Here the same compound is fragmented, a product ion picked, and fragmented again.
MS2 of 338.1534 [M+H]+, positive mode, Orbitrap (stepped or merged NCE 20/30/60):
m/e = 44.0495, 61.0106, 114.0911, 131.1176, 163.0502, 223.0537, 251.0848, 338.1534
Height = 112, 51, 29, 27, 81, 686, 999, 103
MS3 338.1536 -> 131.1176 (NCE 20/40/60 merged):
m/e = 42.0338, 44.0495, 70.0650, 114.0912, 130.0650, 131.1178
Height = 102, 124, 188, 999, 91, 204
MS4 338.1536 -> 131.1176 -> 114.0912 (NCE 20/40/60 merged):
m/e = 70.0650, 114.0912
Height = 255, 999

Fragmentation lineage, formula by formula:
C16H24N3O3S+ -(C10H9NO2S)-> C6H15N2O+ -(H3N)-> C6H12NO+
1. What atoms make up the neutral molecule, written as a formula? C16H23N3O3S
2. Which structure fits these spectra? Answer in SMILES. CCOC(=O)c1ccc(NC(=S)NCCN2CCOCC2)cc1
